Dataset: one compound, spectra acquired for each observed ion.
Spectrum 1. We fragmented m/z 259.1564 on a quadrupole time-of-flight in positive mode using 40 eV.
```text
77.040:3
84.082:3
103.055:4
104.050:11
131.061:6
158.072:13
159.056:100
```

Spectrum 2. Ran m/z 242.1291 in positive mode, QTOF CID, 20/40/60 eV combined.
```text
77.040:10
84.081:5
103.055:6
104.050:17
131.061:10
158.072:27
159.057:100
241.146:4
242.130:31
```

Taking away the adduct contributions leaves 258.1491 from 259.1564 as [M+H]+, 258.1484 from 242.1291 as [M+H-NH3]+.
{"formula": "C14H18N4O", "fragments": "from the [M+H]+ precursor, 159.056 C9H7N2O+, 158.072 C9H8N3+, 131.061 C8H7N2+", "smiles": "Cc1ccc2[nH]nc(C(=O)NC(CN)C3CC3)c2c1", "name": "N-(2-amino-1-cyclopropylethyl)-5-methyl-1H-indazole-3-carboxamide"}
